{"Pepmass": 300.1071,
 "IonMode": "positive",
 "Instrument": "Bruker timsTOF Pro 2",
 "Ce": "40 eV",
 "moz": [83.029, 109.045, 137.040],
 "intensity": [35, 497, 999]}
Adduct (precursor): [M+H]+. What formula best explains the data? C14H18FNO3S. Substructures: amide, sulfone, benzene ring, aryl fluoride. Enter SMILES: Cc1cc(F)ccc1C(=O)N1CCC(C)S(=O)(=O)CC1.
